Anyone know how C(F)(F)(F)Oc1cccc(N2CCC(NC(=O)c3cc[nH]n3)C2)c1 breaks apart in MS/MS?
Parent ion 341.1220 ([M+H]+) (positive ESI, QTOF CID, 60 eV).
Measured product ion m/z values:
95.0264 ... 100; 188.0334 ... 48 "C8H5F3NO+"; 161.0215 ... 40 "C7H4F3O+"; 190.0481 ... 25 "C8H7F3NO+"
189.0288 ... 24; 230.0793 ... 22 "C11H11F3NO+"; 214.0479 ... 15 "C10H7F3NO+"; 228.0638 ... 12 "C11H9F3NO+"
116.0503 ... 9; 75.0239 ... 6; 117.0577 ... 4; 115.0549 ... 4
130.0655 ... 4 "C9H8N+"; 143.0739 ... 4; 202.0476 ... 3 "C9H7F3NO+"; 144.0810 ... 3 "C10H10N+"
104.0500 ... 3 "C7H6N+"; 179.0321 ... 3
Ion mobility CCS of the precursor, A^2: 174.8
